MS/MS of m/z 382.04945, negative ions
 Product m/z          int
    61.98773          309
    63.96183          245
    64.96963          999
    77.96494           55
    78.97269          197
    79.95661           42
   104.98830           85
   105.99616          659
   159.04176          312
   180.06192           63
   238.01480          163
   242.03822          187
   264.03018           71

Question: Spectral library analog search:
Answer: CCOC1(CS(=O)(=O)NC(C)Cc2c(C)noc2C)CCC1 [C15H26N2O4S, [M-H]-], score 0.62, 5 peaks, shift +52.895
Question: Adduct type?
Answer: [M+Cl]-
Question: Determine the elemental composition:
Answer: C15H16F3NO3S
Question: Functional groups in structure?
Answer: sulfonamide; benzene ring; furan; trifluoromethyl
Question: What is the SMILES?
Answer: CC(Cc1ccco1)NS(=O)(=O)Cc1ccc(C(F)(F)F)cc1
Question: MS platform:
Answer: Orbitrap ID-X
Question: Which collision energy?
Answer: NCE 60%
